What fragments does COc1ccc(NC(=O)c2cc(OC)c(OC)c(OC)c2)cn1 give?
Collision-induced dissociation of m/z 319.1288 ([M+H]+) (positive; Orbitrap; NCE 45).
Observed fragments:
Major (>30%): [124.063 [C6H8N2O+] 135.044 [C8H7O2+] 151.050 [C7H7N2O2+] 181.049 [C9H9O4+] 195.065 [C10H11O4+] 258.100 [C14H14N2O3+] 289.082 [C14H13N2O5+] 303.097 [C15H15N2O5+] 319.128 [C16H19N2O5+]]
Moderate (5-30%): [163.039 [C9H7O3+] 285.087 [C15H13N2O4+]]
